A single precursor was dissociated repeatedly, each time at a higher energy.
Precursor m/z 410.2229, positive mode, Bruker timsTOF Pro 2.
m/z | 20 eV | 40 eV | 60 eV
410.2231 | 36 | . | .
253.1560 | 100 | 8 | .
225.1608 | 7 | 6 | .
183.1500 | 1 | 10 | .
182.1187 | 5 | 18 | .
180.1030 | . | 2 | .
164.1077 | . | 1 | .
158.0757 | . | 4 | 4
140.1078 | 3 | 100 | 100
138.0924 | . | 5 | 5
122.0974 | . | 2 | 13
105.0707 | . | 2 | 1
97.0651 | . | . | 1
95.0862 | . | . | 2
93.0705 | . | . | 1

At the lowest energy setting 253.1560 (C13H21N2O3+) is the base peak; at the highest, 140.1078 (C8H14NO+) is.
Question: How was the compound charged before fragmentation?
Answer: [M+H]+
Question: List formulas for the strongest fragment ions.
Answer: 253.1560 C13H21N2O3+; 182.1187 C10H16NO2+; 140.1078 C8H14NO+; 122.0974 C8H12N+
Question: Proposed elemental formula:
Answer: C19H31N5O3S
Question: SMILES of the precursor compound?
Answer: CC(=O)N1CCC(CCC(=O)N(C)CC(=O)Nc2nnc(CC(C)C)s2)CC1
Question: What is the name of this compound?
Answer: 3-(1-acetylpiperidin-4-yl)-N-methyl-N-({[5-(2-methylpropyl)-1,3,4-thiadiazol-2-yl]carbamoyl}methyl)propanamide
